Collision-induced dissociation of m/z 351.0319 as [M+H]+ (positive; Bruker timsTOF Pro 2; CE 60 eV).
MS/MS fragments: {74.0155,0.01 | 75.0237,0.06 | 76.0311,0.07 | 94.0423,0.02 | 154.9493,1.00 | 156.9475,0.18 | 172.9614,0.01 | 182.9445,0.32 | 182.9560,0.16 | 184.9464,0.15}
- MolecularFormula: C13H14BrF3N2O
- Canonical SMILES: c1cccc(C(=O)N2CC(N)CCC2C(F)(F)F)c1Br
